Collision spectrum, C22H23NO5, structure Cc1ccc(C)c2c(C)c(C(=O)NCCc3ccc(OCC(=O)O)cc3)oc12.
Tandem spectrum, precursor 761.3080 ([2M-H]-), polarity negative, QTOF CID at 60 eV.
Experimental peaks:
159.0812 8 C11H11O-
162.0557 7 C9H8NO2-
202.0873 3 C12H12NO2-
322.1465 100 C20H20NO3-
380.1511 4 C22H22NO5-
CCS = 256.4
